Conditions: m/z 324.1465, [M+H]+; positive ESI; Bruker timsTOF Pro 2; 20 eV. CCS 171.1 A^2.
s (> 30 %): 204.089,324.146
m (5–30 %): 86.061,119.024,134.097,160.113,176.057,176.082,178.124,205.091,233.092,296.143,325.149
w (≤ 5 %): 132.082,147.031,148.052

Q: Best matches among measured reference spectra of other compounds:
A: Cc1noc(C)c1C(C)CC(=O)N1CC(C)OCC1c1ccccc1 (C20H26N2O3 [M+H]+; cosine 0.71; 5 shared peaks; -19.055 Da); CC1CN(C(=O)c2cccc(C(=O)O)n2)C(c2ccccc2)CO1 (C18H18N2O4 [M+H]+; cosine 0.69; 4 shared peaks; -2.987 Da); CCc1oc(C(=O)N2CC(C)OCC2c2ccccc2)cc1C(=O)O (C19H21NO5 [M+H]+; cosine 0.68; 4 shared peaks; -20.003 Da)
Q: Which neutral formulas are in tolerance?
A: C17H17N5O2 (+3.1 ppm), C9H21F4N5OS (-3.3 ppm), C12H23FN3O4P (-5.6 ppm), C8H20F3N5O5 (-7.5 ppm); 34 CHNOPSFCl formulas within 10 ppm
Q: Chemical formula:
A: C17H17N5O2
Q: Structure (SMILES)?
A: O=C(c1ccc2[nH]nnc2n1)N1CCCOC(c2ccccc2)C1
Q: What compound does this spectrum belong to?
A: 2-phenyl-4-{1H-[1,2,3]triazolo[4,5-b]pyridine-5-carbonyl}-1,4-oxazepane
